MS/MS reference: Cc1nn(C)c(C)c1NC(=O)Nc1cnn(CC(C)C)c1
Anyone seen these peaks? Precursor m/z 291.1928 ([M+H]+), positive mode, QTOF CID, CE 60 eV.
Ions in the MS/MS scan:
No.,m/z,相対強度
1,83.0613,88
2,95.0609,42
3,109.0765,50
4,110.0355,23
5,110.0839,29
6,136.0512,32
7,137.0589,44
8,152.0822,100
